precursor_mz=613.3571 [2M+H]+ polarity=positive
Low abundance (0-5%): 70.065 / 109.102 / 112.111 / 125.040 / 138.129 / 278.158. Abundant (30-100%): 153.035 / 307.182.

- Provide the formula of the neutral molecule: C17H23FN2O2
- Which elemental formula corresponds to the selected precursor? C34H47F2N4O4+
- Note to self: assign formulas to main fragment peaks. 307.182 C17H24FN2O2+; 138.129 C9H16N+; 109.102 C8H13+
- Detected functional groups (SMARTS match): amide; methoxy; secondary amine; benzene ring; piperidine; aryl fluoride
- Report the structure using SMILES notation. COc1cc(C(=O)N2CCC3(CCNCC3)CC2)ccc1F
- Instrument: Bruker timsTOF Pro 2
- Which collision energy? 60 eV
- CCS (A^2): 266.7
